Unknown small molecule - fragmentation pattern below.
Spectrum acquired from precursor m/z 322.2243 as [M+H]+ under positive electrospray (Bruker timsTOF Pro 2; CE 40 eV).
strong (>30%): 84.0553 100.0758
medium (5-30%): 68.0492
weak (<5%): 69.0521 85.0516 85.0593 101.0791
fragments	100.0758 C5H10NO+, 84.0553 C3H6N3+, 68.0492 C4H6N+
formula	C16H27N5O2
groups	methoxy; urea; pyrrolidine
smiles	COC1CC(c2nncn2C)N(C(=O)NC(C)C2CCCC2)C1
